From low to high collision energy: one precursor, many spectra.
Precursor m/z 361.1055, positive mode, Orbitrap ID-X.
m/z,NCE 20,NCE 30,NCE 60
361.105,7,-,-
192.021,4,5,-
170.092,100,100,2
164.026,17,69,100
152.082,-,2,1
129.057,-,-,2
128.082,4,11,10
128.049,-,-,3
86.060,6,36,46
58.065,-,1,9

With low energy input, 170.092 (C7H12N3O2+) is the prominent product ion; with high energy input, 164.026 (C9H7ClN+) is.
Adduct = [M+H]+
Fragments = 170.092 C7H12N3O2+; 164.026 C9H7ClN+; 128.082 C5H10N3O+; 86.060 C4H8NO+
Formula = C17H17ClN4O3
Smiles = Cc1nc(C2CN(C(=O)Cc3c[nH]c4ccc(Cl)cc34)CCO2)no1
